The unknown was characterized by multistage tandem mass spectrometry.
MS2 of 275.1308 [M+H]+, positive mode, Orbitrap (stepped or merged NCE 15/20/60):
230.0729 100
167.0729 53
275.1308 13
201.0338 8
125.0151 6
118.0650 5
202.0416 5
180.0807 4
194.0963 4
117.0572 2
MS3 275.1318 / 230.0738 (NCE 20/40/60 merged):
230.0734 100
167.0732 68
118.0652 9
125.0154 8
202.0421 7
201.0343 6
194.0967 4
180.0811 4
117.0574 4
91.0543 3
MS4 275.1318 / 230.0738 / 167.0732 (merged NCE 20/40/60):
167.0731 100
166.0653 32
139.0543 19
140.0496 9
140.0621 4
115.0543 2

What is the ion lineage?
C16H20ClN2+, minus C2H7N gives C14H13ClN+, minus C2H4Cl gives C12H9N+
{"formula": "C16H19ClN2", "class": "Pyridines and derivatives / Pheniramines", "smiles": "N(C)(C)CCC(c1ccc(Cl)cc1)c1ccccn1", "name": "Dexchlorpheniramine"}
